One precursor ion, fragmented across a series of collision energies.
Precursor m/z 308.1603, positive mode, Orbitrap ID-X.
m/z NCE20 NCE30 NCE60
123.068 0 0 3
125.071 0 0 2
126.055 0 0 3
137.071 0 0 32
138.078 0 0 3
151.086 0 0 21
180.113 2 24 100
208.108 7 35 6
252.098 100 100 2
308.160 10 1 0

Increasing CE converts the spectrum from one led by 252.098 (C11H14N3O4+) to one led by 180.113 (C9H14N3O+).
{"adduct": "[M+H]+", "fragments": "252.098 C11H14N3O4+; 208.108 C10H14N3O2+; 180.113 C9H14N3O+; 151.086 C8H11N2O+; 137.071 C7H9N2O+", "formula": "C15H21N3O4", "smiles": "C(=O)(OC(C)(C)C)N1CCN(c2ccnc(OC)c2)C(=O)C1", "name": "Tert-butyl 4-(2-methoxypyridin-4-yl)-3-oxopiperazine-1-carboxylate"}
